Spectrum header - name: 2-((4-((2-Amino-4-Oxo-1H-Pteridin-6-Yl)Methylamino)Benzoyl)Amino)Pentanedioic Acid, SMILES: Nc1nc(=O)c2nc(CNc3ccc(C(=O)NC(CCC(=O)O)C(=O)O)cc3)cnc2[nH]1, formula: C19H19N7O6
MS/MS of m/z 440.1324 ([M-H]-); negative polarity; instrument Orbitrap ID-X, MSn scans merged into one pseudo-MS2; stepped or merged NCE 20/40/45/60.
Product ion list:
x = [41.014,41.998,66.010,92.050,128.035,132.044,135.056,136.040,175.050,177.103,203.083,221.093,267.101,293.079,311.089,335.126,353.137,396.143,422.120,440.131]
rel_int = [5.3,2.9,28.0,12.3,6.5,50.7,4.7,6.7,60.4,5.1,3.5,15.4,3.1,4.9,26.8,3.5,4.2,7.1,4.5,100.0]
